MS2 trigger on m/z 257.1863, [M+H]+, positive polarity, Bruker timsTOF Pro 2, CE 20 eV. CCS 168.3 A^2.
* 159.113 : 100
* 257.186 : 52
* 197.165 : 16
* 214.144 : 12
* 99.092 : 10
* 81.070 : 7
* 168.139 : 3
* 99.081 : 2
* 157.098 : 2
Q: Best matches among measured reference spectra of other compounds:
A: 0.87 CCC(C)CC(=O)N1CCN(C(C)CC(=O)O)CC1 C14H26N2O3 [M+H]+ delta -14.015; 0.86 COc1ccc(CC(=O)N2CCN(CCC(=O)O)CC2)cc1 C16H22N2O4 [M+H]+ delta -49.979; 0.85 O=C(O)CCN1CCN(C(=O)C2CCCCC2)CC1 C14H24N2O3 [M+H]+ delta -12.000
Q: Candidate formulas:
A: C13H24N2O3 (+1.3 ppm), C11H21FN6 (-8.4 ppm), C13H24F4 (-9.3 ppm)
Q: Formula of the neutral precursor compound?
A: C13H24N2O3
Q: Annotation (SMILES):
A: CC(C)CCC(=O)N1CCN(CCC(=O)O)CC1
